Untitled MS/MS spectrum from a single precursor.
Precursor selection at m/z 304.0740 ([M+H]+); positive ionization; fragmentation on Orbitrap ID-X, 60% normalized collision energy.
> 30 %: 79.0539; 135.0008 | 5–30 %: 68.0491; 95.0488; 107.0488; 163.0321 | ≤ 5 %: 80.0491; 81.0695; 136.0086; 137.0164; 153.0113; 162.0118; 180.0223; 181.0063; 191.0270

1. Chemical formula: C14H13N3O3S
2. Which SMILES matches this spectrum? O=C(O)C1CC2CCC1N2C(=O)c1ncnc2ccsc12
